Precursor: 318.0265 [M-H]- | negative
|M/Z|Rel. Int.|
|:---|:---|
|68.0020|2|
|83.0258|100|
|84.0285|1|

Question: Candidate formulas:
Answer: C12H9ClF3N3O2 (+0.7 ppm), C10H5F4N5O3 (+2.9 ppm), C9H9F4NO7 (+7.1 ppm), C7H9F4N5O3S (-7.7 ppm), C13H12F3NOS2 (+7.9 ppm); 75 CHNOPSFCl formulas within 10 ppm
Question: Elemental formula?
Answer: C12H9ClF3N3O2
Question: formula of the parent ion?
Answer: C12H8ClF3N3O2-
Question: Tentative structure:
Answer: Cc1nc(CNC(=O)c2cc(Cl)cc(C(F)(F)F)c2)no1
Question: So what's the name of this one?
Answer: 3-chloro-N-[(5-methyl-1,2,4-oxadiazol-3-yl)methyl]-5-(trifluoromethyl)benzamide
Question: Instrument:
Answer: Bruker timsTOF Pro 2
Question: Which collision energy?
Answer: 40 eV
Question: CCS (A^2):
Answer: 169.3
